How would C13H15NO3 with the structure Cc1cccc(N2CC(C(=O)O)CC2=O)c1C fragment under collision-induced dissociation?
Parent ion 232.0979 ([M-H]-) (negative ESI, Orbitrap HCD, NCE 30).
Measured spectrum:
99.008(100) | 188.108(93) | 67.018(19) | 120.081(15) | 232.097(13) | 202.087(11) | 146.061(9) | 55.018(7)
